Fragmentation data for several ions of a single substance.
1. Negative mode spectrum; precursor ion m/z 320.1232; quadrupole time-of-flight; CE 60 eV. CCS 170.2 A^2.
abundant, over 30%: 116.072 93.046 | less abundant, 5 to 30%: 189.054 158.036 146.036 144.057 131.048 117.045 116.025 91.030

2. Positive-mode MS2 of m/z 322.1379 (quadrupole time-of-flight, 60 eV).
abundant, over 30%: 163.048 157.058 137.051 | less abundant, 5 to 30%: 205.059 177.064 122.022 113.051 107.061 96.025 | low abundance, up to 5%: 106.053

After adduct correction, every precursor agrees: 321.1305 from 320.1232 as [M-H]-, 321.1306 from 322.1379 as [M+H]+.
FORMULA: C13H18F3N3O3
FRAGMENTS: from the [M+H]+ precursor, 205.059 C8H8F3N2O+; 163.048 C6H6F3N2+; 157.058 C7H7F2N2+; 137.051 C7H6FN2+; 107.061 C6H7N2+
SMILES: CCCC(NC(=O)CC(c1nccn1C)C(F)(F)F)C(=O)O
